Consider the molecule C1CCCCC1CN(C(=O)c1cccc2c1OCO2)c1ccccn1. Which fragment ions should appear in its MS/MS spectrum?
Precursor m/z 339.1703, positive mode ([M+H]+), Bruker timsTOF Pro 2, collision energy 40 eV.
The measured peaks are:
78.0348 3
92.0501 4
97.1019 8
120.0450 4
121.0291 3
121.0410 4
148.0401 41
149.0242 100
225.0668 12
